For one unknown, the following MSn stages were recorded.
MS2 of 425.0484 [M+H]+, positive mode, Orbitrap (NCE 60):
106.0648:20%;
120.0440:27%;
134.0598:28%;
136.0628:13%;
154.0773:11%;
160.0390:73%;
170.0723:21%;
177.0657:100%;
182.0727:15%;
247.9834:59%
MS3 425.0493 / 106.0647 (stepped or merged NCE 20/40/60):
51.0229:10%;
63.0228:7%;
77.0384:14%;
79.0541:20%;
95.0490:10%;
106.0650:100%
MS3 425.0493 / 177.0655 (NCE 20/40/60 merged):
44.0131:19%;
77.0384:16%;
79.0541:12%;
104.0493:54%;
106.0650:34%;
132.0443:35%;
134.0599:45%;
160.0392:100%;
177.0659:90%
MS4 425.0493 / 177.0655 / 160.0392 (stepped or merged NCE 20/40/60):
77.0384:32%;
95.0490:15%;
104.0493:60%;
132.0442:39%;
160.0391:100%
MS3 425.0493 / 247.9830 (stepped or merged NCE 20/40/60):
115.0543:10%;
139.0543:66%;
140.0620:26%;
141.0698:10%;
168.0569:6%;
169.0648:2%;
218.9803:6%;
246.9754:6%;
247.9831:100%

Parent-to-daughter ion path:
C21H18BrN2O3+, minus C14H10BrNO3 gives C7H8N+
C21H18BrN2O3+, minus C12H9BrO gives C9H9N2O2+, minus H3N gives C9H6NO2+
C21H18BrN2O3+, minus C9H9N2O2 gives C12H9BrO+
1. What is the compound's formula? C21H17BrN2O3
2. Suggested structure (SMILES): NC(=O)c1ccc(NC(=O)COc2ccc(-c3ccccc3)cc2Br)cc1
